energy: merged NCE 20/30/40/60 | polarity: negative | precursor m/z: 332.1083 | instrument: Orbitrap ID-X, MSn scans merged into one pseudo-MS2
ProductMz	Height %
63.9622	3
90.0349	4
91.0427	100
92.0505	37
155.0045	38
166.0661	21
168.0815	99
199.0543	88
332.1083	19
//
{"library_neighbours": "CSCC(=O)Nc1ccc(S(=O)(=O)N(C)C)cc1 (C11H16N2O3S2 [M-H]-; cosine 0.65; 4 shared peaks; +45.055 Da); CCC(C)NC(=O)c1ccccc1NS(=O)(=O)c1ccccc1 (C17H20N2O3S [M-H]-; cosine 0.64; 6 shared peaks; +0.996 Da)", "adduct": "[M-H]-", "candidate_formulas": "C24H15NO (+0.6 ppm), C8H21ClFN7O2S (+1.7 ppm), C16H19N3O3S (+2.6 ppm); 33 CHNOPSFCl formulas within 5 ppm", "formula": "C16H19N3O3S", "fragments": "199.0543 C8H11N2O2S-, 155.0045 C6H5NO2S-, 92.0505 C6H6N-, 91.0427 C6H5N-, 90.0349 C6H4N-", "smiles": "CN(C)S(=O)(=O)N(CC(=O)Nc1ccccc1)c1ccccc1"}
